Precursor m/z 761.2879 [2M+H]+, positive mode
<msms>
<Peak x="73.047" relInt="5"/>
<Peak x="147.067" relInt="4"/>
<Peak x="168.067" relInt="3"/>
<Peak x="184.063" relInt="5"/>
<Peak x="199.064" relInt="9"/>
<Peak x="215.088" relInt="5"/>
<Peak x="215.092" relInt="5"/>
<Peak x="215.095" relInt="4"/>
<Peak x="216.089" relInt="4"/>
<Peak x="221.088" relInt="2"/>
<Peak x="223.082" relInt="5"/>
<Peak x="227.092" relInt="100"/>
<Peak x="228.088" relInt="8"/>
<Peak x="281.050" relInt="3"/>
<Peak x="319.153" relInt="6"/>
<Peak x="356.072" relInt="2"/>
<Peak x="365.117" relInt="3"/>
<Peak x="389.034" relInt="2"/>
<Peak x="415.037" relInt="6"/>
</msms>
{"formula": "C19H17FN6O2", "groups": "amide, aniline nitrogen, benzene ring, pyrimidine, aryl fluoride", "smiles": "C(N)(=O)c1ccc(NCc2nnc3n(CC)c(=O)c4ccccc4n23)cc1F", "name": "4-[({4-ethyl-5-oxo-4H,5H-[1,2,4]triazolo[4,3-a]quinazolin-1-yl}methyl)amino]-2-fluorobenzamide", "instrument": "Bruker timsTOF Pro 2", "collision_energy": "60 eV", "ccs": "251.8"}
